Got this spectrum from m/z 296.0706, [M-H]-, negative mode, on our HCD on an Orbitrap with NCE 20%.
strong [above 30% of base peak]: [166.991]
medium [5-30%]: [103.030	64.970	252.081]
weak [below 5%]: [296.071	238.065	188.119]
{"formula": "C12H15N3O4S", "smiles": "CC(C)CN(CC(=O)O)S(=O)(=O)c1cncc(C#N)c1"}
